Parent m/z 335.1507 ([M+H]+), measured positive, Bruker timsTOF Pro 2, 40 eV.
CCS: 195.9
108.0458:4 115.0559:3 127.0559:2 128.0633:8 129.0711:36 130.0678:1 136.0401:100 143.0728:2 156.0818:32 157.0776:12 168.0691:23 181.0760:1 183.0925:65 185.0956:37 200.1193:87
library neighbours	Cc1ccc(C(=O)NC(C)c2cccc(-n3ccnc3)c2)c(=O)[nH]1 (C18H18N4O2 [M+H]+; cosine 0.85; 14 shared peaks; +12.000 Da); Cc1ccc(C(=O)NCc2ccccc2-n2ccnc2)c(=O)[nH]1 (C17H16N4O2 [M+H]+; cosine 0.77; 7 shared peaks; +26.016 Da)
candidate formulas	C10H20FN8O2P (+1.0 ppm), C19H18N4O2 (+1.3 ppm), C16H22ClF3N2 (+3.2 ppm); 58 CHNOPSFCl formulas within 10 ppm
formula	C19H18N4O2
fragments	200.1193 C12H14N3+; 183.0925 C12H11N2+; 168.0691 C11H8N2+; 157.0776 C10H9N2+; 136.0401 C7H6NO2+; 108.0458 C6H6NO+
groups	amide; benzene ring; pyridine; pyrimidine
smiles	Cc1ccc(C(=O)NC(C)c2ccc(-c3cncnc3)cc2)c(=O)[nH]1
name	6-methyl-2-oxo-N-{1-[4-(pyrimidin-5-yl)phenyl]ethyl}-1,2-dihydropyridine-3-carboxamide
